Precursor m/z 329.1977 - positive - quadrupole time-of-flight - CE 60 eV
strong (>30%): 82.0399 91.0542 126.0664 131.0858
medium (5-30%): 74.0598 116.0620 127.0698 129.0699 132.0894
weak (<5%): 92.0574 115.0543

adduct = [M+H]+
formula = C18H24N4O2
fragments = 126.0664 C5H8N3O+, 91.0542 C7H7+, 82.0399 C3H4N3+
diagnostic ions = 91.0542 = benzyl/tropylium
groups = alcohol, tertiary amine, benzene ring
smiles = OCCN(Cc1nnc2n1CCOC2)C1CCCc2ccccc21
